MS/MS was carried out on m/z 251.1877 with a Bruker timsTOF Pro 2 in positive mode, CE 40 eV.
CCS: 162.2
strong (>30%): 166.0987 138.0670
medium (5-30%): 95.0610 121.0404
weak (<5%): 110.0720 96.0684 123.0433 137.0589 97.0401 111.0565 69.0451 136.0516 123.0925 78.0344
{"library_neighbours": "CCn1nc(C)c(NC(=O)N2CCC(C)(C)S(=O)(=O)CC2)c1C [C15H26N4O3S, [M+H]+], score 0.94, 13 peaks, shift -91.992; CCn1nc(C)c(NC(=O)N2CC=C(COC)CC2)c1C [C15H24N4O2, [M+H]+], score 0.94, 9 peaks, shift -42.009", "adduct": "[M+H]+", "candidate_formulas": "C11H27N2O2P (-2.4 ppm), C13H22N4O (+4.2 ppm), C12H26O5 (+9.6 ppm); 6 CHNOPSFCl formulas within 10 ppm", "formula": "C13H22N4O", "precursor_ion": "C13H23N4O+", "groups": "urea, pyrazole", "smiles": "CCN(C(=O)Nc1c(C)nn(CC)c1C)C1CC1"}
